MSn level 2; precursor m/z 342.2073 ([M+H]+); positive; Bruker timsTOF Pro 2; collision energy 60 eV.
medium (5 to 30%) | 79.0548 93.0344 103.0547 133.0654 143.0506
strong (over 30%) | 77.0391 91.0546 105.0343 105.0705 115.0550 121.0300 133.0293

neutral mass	341.1991
formula	C21H27NO3
fragments	133.0293 C8H5O2+; 115.0550 C9H7+; 105.0705 C8H9+; 91.0546 C7H7+; 77.0391 C6H5+
smiles	O=C(c1ccccc1OC1CC1)N1CC2(CCC2)C1C1CCOCC1
